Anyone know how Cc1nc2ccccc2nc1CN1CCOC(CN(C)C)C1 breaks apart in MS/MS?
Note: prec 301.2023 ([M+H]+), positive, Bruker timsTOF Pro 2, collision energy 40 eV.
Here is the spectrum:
mass:
130.065; 156.069; 157.076; 159.092; 171.093; 183.091; 200.118; 256.144
abundance:
8; 12; 100; 13; 18; 5; 17; 9
